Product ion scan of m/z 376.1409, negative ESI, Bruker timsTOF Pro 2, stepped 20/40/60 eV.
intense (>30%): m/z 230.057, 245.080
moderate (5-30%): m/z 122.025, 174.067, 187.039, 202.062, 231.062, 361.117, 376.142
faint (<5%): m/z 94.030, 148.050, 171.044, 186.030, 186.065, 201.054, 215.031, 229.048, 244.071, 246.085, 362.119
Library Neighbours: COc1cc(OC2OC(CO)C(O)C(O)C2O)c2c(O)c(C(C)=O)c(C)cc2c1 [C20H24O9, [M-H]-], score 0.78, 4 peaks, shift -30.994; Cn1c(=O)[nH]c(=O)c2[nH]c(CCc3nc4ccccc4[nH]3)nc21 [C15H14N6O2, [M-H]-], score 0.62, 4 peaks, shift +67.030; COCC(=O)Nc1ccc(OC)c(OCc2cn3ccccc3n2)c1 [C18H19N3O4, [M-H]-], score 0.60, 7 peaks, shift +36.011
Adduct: [M-H]-
Neutral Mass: 377.1488
Candidate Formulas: C20H19N5O3 (-1.6 ppm), C20H24FNO3S (+5.5 ppm), C12H24ClN9OS (-8.3 ppm), C14H27ClF3N3OS (-8.9 ppm); 93 CHNOPSFCl formulas within 10 ppm
Formula: C20H19N5O3
Smiles: COc1ccc(NC(=O)c2cnn(C)c2)cc1OCc1cn2ccccc2n1
